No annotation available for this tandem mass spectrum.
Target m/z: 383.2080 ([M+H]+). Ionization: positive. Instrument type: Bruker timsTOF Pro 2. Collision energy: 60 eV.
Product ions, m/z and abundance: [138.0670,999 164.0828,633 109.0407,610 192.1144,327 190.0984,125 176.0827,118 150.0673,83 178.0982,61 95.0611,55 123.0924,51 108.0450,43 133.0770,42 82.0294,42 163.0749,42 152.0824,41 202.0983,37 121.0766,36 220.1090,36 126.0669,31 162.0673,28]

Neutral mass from [M+H]+: 383.2080 - 1.0073 = 382.2007 Da.
Filtering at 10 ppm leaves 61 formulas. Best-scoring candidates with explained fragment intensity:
C21H26N4O3 +0.6 ppm, 100%
C14H26N10OS -1.2 ppm, 100%
C18H27FN4O4 -2.4 ppm, 100%
Tied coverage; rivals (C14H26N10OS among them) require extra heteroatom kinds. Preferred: C21H26N4O3, +0.6 ppm, RDBE 11.
Explaining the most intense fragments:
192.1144 C10H14N3O+, loss of C11H13NO2
190.0984 C10H12N3O+, loss of C11H15NO2
178.0982 C9H12N3O+, loss of C12H15NO2
176.0827 C9H10N3O+, loss of C12H17NO2
164.0828 C8H10N3O+, loss of C13H17NO2
150.0673 C7H8N3O+, loss of C14H19NO2
138.0670 C6H8N3O+, loss of C15H19NO2
109.0407 C5H5N2O+, loss of C16H22N2O2
95.0611 C5H7N2+, loss of C16H20N2O3
The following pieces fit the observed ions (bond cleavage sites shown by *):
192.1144 *C1CCN(c2nccc(OC)n2)CC1
190.0984 *C1CCN(c2nccc(OC)n2)CC1
176.0827 *Oc1ccnc(N2CCC(*)CC2)n1
109.0407 *c1nccc(OC)n1
Name: 4-[1-(4-methoxypyrimidin-2-yl)piperidine-4-carbonyl]-2,2-dimethyl-3,4-dihydro-2H-1,4-benzoxazine; Formula: C21H26N4O3; SMILES: COc1ccnc(N2CCC(C(=O)N3CC(C)(C)Oc4ccccc43)CC2)n1
